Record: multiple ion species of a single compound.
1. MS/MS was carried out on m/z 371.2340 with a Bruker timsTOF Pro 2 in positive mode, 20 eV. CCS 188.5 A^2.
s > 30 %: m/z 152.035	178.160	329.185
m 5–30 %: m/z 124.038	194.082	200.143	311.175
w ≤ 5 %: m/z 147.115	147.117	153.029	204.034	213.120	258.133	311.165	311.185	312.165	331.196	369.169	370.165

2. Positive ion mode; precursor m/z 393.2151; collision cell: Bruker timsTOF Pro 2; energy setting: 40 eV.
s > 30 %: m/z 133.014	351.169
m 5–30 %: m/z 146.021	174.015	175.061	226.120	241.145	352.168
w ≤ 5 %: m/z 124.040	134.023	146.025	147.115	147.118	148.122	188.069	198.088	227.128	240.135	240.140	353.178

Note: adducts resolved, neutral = 370.2267 from 371.2340 as [M+H]+; 370.2259 from 393.2151 as [M+Na]+.
What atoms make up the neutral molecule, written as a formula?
C22H30N2O3
What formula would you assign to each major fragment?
from the [M+H]+ precursor, 329.185 C19H25N2O3+; 200.143 C14H18N+; 178.160 C12H20N+; 152.035 C7H6NO3+; 124.038 C6H6NO2+
Identify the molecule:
N-[2,6-bis(propan-2-yl)phenyl]-2-{[2-(propan-2-yloxy)pyridin-3-yl]oxy}acetamide
Which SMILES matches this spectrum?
CC(C)Oc1ncccc1OCC(=O)Nc1c(C(C)C)cccc1C(C)C
